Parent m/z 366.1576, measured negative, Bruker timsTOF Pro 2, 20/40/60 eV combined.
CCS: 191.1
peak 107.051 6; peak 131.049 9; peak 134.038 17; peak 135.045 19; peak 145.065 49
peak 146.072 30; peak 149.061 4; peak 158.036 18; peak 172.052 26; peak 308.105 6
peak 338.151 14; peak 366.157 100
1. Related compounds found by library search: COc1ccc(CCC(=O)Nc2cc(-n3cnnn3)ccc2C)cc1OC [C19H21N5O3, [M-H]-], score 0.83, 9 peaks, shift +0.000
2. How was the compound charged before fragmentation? [M-H]-
3. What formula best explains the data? C19H21N5O3
4. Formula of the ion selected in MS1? C19H20N5O3-
5. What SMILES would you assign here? COc1ccc(CCC(=O)Nc2cccc(-n3nnnc3C)c2)cc1OC
